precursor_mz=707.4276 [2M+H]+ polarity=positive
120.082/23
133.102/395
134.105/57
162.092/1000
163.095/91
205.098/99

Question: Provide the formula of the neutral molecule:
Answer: C21H27N3O2
Question: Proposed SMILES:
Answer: CC(=O)Nc1cccc(C(C)NC(=O)NC(C)c2cc(C)ccc2C)c1
Question: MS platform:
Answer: Bruker timsTOF Pro 2
Question: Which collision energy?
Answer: 60 eV
Question: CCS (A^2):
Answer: 263.3
